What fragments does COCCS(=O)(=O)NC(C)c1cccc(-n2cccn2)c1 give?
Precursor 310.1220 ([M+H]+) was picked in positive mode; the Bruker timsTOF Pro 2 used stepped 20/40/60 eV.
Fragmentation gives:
DOMINANT [>30%] | 171.092 [C11H11N2+]
INTERMEDIATE [5-30%] | 77.039 [C6H5+] 103.055 [C8H7+] 117.067 130.066 144.081 156.069
